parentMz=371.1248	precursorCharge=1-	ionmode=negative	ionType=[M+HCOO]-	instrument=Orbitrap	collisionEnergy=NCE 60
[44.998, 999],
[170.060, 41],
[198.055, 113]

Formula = C18H18N2O4
Name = 1-METHYL-4-OXO-N-[(OXOLAN-2-YL)METHYL]-1H,4H-CHROMENO[4,3-B]PYRROLE-2-CARBOXAMIDE
Smiles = c12ccccc1oc(=O)c1cc(C(=O)NCC3CCCO3)n(C)c12
